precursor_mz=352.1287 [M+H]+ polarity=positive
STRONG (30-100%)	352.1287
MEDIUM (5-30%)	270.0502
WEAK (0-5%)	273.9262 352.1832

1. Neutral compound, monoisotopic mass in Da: 351.1217
2. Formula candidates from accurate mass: C17H19F2N3OS (-0.8 ppm), C12H23ClN5O3P (-3.6 ppm), C14H20F3N3O2S (-4.0 ppm); 36 CHNOPSFCl formulas within 5 ppm
3. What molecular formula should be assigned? C17H19F2N3OS
4. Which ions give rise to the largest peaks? 270.0502 C11H10F2N3OS+
5. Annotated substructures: amide; benzene ring; thiazole; aryl fluoride
6. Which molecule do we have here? 2-(cyclohexylamino)-N-(2,4-difluorophenyl)-4-methyl-1,3-thiazole-5-carboxamide
7. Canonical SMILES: c1cc(F)cc(F)c1NC(=O)c1sc(NC2CCCCC2)nc1C
8. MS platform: Orbitrap ID-X
9. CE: NCE 20%
